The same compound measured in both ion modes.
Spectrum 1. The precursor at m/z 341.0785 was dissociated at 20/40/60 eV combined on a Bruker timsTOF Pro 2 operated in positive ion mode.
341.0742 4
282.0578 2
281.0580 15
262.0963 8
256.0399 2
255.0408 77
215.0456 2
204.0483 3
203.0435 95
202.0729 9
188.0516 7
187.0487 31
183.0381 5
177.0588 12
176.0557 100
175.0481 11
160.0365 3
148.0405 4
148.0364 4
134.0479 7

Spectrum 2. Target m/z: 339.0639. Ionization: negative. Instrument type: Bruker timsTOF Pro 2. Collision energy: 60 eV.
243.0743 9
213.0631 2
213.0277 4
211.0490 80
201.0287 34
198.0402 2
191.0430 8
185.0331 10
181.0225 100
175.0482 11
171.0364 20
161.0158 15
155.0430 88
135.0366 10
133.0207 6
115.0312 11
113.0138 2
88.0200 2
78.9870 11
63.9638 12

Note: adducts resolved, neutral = 340.0712 from 341.0785 as [M+H]+; 340.0712 from 339.0639 as [M-H]-.
1. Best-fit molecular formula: C12H15F3N2O4S
2. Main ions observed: from the [M+H]+ precursor, 281.0580 C12H13N2O4S+; 255.0408 C8H10F3N2O2S+; 203.0435 C8H6F3N2O+; 187.0487 C8H6F3N2+; 175.0481 C7H6F3N2+
3. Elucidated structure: COC(C)C(=O)Nc1cc(C(F)(F)F)ccc1NS(C)(=O)=O
